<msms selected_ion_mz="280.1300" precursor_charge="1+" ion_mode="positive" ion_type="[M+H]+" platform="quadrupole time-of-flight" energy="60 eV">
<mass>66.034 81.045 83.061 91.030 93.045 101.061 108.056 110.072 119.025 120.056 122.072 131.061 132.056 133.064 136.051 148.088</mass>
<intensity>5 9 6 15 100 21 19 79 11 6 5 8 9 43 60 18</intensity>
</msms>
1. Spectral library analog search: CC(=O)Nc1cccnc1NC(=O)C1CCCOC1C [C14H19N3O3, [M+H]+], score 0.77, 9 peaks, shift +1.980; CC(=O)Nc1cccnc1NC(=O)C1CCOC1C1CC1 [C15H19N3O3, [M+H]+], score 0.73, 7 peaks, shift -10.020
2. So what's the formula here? C13H17N3O4
3. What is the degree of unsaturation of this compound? 7
4. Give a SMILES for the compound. O1CCOC(C(=O)Nc2cccnc2NC(C)=O)C1C
